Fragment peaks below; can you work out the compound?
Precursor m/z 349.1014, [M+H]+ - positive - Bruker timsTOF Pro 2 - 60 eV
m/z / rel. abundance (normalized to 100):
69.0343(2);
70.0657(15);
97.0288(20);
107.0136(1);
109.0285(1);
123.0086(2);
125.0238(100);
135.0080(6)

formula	C14H15F3N2O5
smiles	O=C(O)Cc1occc1C(=O)N1CCCC1C(=O)NCC(F)(F)F
name	2-(3-{2-[(2,2,2-trifluoroethyl)carbamoyl]pyrrolidine-1-carbonyl}furan-2-yl)acetic acid
